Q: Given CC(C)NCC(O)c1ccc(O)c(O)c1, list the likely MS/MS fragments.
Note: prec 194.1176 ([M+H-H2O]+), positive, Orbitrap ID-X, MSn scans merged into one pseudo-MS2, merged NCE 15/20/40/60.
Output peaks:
LARGE [30-100%]: 107.0489, 152.0705, 194.1174. MEDIUM [5-30%]: 79.0540, 95.0490, 106.0649, 134.0599, 135.0440. SMALL [0-5%]: 41.0384, 51.0229, 77.0384, 81.0332, 89.0384, 109.0281.
